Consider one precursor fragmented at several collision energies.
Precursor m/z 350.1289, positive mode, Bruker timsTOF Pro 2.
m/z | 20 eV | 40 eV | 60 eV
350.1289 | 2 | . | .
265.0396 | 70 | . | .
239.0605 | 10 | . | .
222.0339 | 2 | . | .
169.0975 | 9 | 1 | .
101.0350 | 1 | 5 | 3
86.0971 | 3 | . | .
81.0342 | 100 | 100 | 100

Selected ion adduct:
[M+H]+
State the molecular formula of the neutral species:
C15H19N5O3S
Any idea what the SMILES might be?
O=C(CSc1nncn1Cc1ccco1)NC(=O)NC1CCCC1
Annotated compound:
1-cyclopentyl-3-[2-({4-[(furan-2-yl)methyl]-4H-1,2,4-triazol-3-yl}sulfanyl)acetyl]urea
